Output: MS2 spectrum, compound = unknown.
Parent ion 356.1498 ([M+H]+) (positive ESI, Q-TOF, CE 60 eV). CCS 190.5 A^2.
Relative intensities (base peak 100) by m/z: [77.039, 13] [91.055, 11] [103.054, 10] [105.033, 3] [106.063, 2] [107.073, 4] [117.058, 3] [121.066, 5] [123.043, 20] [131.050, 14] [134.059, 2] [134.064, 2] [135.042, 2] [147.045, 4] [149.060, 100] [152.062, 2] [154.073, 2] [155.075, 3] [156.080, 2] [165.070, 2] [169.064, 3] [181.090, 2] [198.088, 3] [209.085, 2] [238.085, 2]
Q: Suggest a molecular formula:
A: C20H21NO5
Q: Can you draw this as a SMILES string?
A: COC(=O)c1ccc(C)c(NC(=O)CCc2ccc3c(c2)OCCO3)c1
Q: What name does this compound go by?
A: methyl 3-[3-(2,3-dihydro-1,4-benzodioxin-6-yl)propanamido]-4-methylbenzoate
